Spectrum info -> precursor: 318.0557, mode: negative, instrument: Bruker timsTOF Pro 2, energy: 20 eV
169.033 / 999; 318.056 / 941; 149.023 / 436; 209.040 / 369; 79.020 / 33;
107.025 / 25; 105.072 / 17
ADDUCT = [M-H]-
FORMULA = C14H13N3O4S
FRAGMENTS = 169.033 C8H9O2S-
SMILES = Cc1ccc(C)c(S(=O)(=O)Nc2nnc(-c3ccco3)o2)c1
